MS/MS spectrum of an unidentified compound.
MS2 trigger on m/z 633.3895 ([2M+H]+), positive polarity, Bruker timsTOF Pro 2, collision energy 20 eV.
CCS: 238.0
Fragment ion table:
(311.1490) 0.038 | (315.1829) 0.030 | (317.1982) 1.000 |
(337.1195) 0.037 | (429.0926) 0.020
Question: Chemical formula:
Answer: C17H24N4O2
Question: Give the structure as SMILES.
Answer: Cc1ccncc1C(=O)N1CCC(N2CCCC2C(N)=O)CC1
